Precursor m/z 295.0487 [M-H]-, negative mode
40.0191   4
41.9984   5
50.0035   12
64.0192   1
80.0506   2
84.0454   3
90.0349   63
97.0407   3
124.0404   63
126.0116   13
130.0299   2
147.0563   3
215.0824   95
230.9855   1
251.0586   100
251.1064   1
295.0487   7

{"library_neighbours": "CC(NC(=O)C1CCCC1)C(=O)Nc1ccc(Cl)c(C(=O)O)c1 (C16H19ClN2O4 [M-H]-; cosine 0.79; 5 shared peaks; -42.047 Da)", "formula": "C13H13ClN2O4", "fragments": "251.0586 C12H12ClN2O2-, 215.0824 C12H11N2O2-, 90.0349 C6H4N-", "neutral_losses": "CO2 (carbon dioxide) to 251.0586", "smiles": "O=C(CNC(=O)C1CC1)Nc1ccc(Cl)c(C(=O)O)c1", "instrument": "Orbitrap ID-X, MSn scans merged into one pseudo-MS2", "collision_energy": "NCE 15/20/40/60 merged"}
